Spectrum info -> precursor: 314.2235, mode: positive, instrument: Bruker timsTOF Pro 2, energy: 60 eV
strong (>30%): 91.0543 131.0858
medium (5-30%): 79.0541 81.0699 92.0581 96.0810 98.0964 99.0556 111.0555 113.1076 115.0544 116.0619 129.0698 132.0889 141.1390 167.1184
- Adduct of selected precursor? [M+H]+
- What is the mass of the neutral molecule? 313.2154
- Fragment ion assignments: 167.1184 C9H15N2O+, 131.0858 C10H11+, 129.0698 C10H9+, 116.0619 C9H8+, 115.0544 C9H7+, 98.0964 C6H12N+, 96.0810 C6H10N+, 91.0543 C7H7+
- Anyone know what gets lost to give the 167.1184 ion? C10H13N
- Composition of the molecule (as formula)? C19H27N3O
- Functional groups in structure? tertiary amine, urea, benzene ring, pyrrolidine
- What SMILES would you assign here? CN1C2CCC1CN(C(=O)NC1CCCc3ccccc31)CC2
